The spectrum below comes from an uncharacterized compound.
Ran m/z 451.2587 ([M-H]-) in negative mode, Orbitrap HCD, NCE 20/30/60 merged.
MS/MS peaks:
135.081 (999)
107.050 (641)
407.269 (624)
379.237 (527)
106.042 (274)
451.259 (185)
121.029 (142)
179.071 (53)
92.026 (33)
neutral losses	CO2 (carbon dioxide) to 407.269
formula	C27H36N2O4
groups	carboxylic acid, amide, aniline nitrogen, benzene ring, piperidine
name	Repaglinide
smiles	c1(OCC)cc(CC(=O)NC(CC(C)C)c2ccccc2N2CCCCC2)ccc1C(=O)O
